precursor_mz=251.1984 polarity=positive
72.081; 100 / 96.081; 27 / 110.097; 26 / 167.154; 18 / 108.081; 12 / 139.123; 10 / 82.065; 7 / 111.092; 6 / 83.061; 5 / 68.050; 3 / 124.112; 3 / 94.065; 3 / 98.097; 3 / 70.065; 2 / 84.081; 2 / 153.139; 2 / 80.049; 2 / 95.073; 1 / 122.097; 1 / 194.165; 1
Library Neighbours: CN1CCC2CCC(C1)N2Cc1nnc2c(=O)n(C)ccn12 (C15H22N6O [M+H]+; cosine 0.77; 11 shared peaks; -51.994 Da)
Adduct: [M+H]+
Formula: C12H22N6
Groups: tertiary amine, pyrrolidine
Smiles: CC(c1nnnn1C)N1C2CCC1CN(C)CC2
Instrument: Bruker timsTOF Pro 2
Collision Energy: 40 eV
Ccs: 154.7
